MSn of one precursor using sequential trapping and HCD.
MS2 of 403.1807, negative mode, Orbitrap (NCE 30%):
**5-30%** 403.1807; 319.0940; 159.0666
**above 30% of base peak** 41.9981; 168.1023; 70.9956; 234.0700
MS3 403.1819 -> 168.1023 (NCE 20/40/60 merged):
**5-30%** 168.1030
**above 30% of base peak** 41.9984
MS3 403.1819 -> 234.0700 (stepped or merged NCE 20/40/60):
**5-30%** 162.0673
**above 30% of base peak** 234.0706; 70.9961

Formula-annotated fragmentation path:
C20H27N4O3S- -(C11H13N3OS)-> C9H14NO2-
C20H27N4O3S- -(C9H15NO2)-> C11H12N3OS-
Question: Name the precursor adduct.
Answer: [M-H]-
Question: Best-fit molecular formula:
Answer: C20H28N4O3S
Question: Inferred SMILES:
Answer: Cc1nc(-c2c(C)c(C)nn(C)c2=O)sc1C(=O)NCC(O)C1CCCCC1
